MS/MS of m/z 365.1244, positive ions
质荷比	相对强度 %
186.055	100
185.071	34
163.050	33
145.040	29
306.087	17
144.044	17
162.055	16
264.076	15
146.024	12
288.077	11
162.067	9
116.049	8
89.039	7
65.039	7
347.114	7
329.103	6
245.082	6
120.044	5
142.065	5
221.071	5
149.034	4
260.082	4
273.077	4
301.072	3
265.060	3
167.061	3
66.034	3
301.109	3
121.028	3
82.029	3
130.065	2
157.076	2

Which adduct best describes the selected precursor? [M+H]+. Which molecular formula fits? C19H16N4O4. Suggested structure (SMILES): Cc1cc(Nc2ccccc2C(=O)O)nc(Nc2ccc(C(=O)O)cc2)n1. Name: Bisanilinopyrimidine, 3k. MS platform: Orbitrap ID-X. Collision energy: 60% (normalized).
